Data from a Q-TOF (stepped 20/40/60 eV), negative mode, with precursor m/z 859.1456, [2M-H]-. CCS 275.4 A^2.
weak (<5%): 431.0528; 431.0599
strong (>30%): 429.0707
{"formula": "C19H18N4O4S2"}
